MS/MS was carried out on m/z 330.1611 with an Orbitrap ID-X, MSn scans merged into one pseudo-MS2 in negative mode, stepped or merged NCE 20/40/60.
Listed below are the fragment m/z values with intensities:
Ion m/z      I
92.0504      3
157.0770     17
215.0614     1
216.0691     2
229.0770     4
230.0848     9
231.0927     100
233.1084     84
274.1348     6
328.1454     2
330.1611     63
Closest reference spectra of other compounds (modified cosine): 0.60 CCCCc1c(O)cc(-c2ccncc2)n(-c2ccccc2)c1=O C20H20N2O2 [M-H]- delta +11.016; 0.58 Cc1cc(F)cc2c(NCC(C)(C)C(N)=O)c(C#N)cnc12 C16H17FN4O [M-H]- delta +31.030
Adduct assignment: [M-H]-
Formulas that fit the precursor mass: C13H22F5N3O (+0.2 ppm), C21H21N3O (-0.3 ppm), C10H26FN5O4S (-1.7 ppm), C12H27ClFN3O4 (+2.9 ppm), C11H27FN3O5P (+3.4 ppm); 18 CHNOPSFCl formulas within 5 ppm
Which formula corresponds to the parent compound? C21H21N3O
Fragmentation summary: 274.1348 C18H16N3-; 233.1084 C16H13N2-; 231.0927 C16H11N2-; 230.0848 C16H10N2-; 157.0770 C10H9N2-
IHD? 13
Which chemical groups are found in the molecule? amide; aniline nitrogen; benzene ring; pyridine; pyrrolidine
Canonical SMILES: Cc1ccc2nc(C(=O)N3CCCC3)cc(Nc3ccccc3)c2c1
